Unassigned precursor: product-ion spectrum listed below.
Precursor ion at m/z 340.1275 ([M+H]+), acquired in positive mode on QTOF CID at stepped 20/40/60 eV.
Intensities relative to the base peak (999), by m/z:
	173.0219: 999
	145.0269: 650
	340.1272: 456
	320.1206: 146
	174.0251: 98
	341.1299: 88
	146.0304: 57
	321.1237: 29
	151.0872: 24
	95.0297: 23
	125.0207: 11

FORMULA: C16H16F3N3O2
SMILES: c1(C)noc(C2CCCN(C(=O)c3ccccc3C(F)(F)F)C2)n1
NAME: 3-(3-methyl-1,2,4-oxadiazol-5-yl)-1-[2-(trifluoromethyl)benzoyl]piperidine
